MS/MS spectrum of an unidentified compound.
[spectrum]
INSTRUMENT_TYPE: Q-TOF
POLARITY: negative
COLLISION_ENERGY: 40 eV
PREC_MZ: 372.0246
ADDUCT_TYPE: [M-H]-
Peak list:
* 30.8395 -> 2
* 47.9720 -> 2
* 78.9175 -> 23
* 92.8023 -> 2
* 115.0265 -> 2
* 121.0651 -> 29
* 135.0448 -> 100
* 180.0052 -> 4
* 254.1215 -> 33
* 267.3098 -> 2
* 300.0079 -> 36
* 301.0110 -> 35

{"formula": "C15H17BrFNO4", "smiles": "O=C(O)CCN(C(=O)c1ccc(Br)c(F)c1)C1CCOCC1"}
